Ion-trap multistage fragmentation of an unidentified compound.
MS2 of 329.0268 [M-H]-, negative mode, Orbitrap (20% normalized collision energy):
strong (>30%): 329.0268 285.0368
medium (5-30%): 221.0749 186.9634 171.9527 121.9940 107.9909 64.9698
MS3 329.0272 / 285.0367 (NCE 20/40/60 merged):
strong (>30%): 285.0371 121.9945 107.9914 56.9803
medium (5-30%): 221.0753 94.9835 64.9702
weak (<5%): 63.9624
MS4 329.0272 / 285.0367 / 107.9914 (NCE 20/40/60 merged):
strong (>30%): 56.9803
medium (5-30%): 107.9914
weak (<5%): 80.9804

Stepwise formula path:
C12H13N2O5S2-, minus CO2 gives C11H13N2O3S2-, minus C6H11NO3S gives C5H2NS-
{"formula": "C12H14N2O5S2", "smiles": "OC(=O)C1(OC)CCN(S(=O)(=O)c2ccc(C#N)s2)CC1"}
